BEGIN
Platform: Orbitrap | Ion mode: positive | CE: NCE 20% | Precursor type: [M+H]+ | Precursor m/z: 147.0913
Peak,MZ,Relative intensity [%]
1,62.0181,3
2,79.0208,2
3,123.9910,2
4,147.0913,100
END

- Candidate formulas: C9H10N2 (-2.6 ppm)
- Which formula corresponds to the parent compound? C9H10N2
